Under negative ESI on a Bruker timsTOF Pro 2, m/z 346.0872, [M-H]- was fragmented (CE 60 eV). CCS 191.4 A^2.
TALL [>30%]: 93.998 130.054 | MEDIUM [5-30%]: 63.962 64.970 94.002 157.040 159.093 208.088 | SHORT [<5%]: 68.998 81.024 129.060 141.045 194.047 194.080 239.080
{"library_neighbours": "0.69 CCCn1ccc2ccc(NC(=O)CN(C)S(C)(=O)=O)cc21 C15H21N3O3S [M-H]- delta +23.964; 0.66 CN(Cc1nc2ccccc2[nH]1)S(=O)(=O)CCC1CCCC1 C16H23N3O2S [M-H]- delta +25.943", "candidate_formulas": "C16H17N3O4S (+1.4 ppm), C13H16ClF2N5O2 (-4.6 ppm), C12H17N3O9 (-5.8 ppm); 85 CHNOPSFCl formulas within 10 ppm", "formula": "C16H17N3O4S", "smiles": "CCn1ccc2ccc(NC(=O)c3coc(S(=O)(=O)NC)c3)cc21", "name": "N-(1-ethyl-1H-indol-6-yl)-5-(methylsulfamoyl)furan-3-carboxamide"}
